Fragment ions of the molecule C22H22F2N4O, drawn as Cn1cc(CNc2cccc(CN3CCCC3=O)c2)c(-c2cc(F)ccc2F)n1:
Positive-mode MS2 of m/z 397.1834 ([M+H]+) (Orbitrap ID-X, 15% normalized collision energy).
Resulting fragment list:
S, > 30 %: 207.073 203.118. M, 5–30 %: 195.073 120.080. W, ≤ 5 %: 397.184.
